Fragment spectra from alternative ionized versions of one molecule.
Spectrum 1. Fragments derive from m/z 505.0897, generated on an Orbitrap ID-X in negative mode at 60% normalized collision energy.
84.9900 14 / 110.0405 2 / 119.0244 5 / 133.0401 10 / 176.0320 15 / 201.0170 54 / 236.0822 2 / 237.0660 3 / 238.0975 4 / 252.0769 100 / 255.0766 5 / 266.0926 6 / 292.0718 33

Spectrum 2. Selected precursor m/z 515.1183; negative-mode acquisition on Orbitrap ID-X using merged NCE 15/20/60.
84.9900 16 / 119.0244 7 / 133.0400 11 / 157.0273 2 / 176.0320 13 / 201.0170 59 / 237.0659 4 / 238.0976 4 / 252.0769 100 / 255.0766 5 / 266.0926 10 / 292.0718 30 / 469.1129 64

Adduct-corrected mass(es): 470.1203 from 505.0897 as [M+Cl]-; 470.1201 from 515.1183 as [M+HCOO]-.
Formula: C23H17F3N4O4
Fragments: from the [M+HCOO]- precursor, 469.1129 C23H16F3N4O4-; 292.0718 C16H10N3O3-; 252.0769 C14H10N3O2-; 201.0170 C9H4F3O2-; 84.9900 CF3O-
Name: 2-{3-benzyl-2,4-dioxo-1H,2H,3H,4H-pyrido[3,2-d]pyrimidin-1-yl}-N-[4-(trifluoromethoxy)phenyl]acetamide
Smiles: O=C(Cn1c(=O)n(Cc2ccccc2)c(=O)c2ncccc21)Nc1ccc(OC(F)(F)F)cc1
